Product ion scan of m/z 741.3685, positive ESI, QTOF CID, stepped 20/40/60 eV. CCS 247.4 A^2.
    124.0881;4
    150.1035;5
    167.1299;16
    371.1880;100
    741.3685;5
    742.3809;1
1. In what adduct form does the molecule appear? [2M+H]+
2. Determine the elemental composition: C20H23FN4O2
3. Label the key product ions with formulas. 371.1880 C20H24FN4O2+
4. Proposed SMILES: CC(NC(=O)C1CC12CCOc1ccc(F)cc12)c1nnc2n1CCCC2
